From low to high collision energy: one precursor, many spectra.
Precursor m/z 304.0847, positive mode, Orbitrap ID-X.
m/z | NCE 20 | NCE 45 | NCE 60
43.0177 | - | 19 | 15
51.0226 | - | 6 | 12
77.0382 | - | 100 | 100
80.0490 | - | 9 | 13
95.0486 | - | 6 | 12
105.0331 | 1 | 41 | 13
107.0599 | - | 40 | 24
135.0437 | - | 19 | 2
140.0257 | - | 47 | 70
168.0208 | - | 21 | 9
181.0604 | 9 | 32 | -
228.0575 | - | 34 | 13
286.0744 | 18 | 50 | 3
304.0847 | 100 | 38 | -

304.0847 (C15H15ClN3O2+) is most intense at low collision energy but is overtaken by 77.0382 (C6H5+) at high collision energy.
1. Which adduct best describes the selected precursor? [M+H]+
2. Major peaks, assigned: 286.0744 C15H13ClN3O+; 168.0208 C8H7ClNO+; 140.0257 C7H7ClN+; 107.0599 C6H7N2+; 77.0382 C6H5+; 43.0177 C2H3O+
3. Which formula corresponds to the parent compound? C15H14ClN3O2
4. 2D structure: Cc1ccc(NC(=O)c2cc3c(nn2)CCOC3)c(Cl)c1
